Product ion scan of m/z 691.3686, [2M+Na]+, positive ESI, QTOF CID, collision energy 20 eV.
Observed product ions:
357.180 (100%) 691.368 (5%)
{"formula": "C18H26N2O4"}
